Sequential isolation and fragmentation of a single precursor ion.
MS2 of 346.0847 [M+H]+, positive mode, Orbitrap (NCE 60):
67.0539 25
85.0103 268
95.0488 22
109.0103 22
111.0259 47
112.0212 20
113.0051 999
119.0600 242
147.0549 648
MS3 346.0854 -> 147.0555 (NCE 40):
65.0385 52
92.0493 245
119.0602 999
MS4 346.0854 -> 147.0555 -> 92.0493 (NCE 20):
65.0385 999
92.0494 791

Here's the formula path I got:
C16H16N3O4S+ -(C8H9NO3S)-> C8H7N2O+ -(C2HNO)-> C6H6N+
1. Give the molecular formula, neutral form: C16H15N3O4S
2. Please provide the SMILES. O=C(O)CC(NC(=O)Cn1c(=O)[nH]c2ccccc21)c1cccs1
